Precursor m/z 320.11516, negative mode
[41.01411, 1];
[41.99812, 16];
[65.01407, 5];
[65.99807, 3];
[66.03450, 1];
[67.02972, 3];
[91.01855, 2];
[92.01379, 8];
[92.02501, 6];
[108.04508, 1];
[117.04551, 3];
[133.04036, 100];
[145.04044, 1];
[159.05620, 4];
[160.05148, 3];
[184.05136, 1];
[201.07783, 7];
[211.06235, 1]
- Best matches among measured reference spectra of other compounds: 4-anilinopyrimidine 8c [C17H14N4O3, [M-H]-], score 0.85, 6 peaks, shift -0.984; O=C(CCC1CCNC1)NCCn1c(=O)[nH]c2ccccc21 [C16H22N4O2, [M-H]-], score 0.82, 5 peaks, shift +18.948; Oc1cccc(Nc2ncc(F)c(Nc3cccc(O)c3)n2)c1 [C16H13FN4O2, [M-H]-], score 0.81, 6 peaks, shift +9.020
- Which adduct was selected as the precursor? [M-H]-
- Which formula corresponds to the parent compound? C17H15N5O2
- Identify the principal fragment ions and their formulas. 201.07783 C10H9N4O-, 133.04036 C7H5N2O-, 117.04551 C7H5N2-, 92.02501 C4H2N3-, 41.99812 CNO-
- Peaks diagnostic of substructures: 41.99812 = cyanate
- Any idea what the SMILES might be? NC(=O)c1ccccc1Nc1ccnc(Nc2cccc(O)c2)n1
- Instrument: Orbitrap ID-X
- Collision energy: NCE 60
